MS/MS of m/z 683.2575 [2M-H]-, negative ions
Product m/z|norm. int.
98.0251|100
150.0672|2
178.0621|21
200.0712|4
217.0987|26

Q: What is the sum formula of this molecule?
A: C17H18N4O4
Q: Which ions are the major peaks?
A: 217.0987 C12H13N2O2-, 178.0621 C8H8N3O2-, 98.0251 C4H4NO2-
Q: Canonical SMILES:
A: c1cc(NC(=O)C2CC(=O)N(c3ccc(C)cc3)C2)nn1CC(=O)O
Q: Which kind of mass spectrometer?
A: Bruker timsTOF Pro 2
Q: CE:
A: 60 eV
Q: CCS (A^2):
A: 258.7
